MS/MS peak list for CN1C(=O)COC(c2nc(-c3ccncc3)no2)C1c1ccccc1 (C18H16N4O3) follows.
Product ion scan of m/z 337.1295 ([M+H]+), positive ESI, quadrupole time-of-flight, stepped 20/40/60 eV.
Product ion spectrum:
DOMINANT (> 30 %): 105.045 337.131 [C18H17N4O3+]
INTERMEDIATE (5–30 %): 91.055 [C7H7+] 121.040
MINOR (≤ 5 %): 78.035 [C5H4N+] 132.082 [C9H10N+] 176.046 [C8H6N3O2+] 190.062 [C9H8N3O2+]
Collision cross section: 189.9
